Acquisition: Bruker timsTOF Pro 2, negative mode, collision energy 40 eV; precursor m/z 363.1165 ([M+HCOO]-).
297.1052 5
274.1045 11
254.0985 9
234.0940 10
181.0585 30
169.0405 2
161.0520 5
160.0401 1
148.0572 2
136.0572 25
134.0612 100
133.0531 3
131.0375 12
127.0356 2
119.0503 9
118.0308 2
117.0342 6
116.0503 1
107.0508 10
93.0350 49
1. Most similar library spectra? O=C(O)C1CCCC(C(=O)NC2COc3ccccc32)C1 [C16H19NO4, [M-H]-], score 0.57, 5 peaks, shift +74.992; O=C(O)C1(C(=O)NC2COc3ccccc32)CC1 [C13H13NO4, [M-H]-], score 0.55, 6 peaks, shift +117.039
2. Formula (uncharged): C17H16F2N2O2
3. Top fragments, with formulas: 181.0585 C9H7F2N2-, 136.0572 C8H7FN-, 134.0612 C8H8NO-, 131.0375 C8H5NO-, 93.0350 C6H5O-
4. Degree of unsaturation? 10
5. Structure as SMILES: O=C(NCc1ccc(C(F)F)cc1)NC1COc2ccccc21
